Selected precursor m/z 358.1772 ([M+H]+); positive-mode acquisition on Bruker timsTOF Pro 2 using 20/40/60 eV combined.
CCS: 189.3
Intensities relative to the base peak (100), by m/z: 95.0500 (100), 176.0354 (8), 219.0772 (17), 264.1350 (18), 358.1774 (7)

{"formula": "C19H23N3O4", "groups": "amide; lactam; tertiary amine; benzene ring; furan", "smiles": "Cc1ccc(CN(CCN(C)C)C(=O)c2ccc3c(c2)NC(=O)CO3)o1", "name": "N-[2-(dimethylamino)ethyl]-N-[(5-methylfuran-2-yl)methyl]-3-oxo-3,4-dihydro-2H-1,4-benzoxazine-6-carboxamide"}
